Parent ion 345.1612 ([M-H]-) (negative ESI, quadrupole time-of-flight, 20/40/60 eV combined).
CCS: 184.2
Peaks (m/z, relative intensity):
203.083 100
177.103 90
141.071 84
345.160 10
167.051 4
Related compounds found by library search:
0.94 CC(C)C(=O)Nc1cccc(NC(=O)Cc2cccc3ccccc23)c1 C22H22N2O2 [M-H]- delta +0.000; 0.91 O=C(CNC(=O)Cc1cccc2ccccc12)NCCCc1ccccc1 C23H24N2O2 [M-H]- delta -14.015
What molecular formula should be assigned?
C22H22N2O2
What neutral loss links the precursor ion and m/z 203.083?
C11H10
Top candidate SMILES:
CC(NC(=O)Cc1cccc2ccccc12)C(=O)NCc1ccccc1
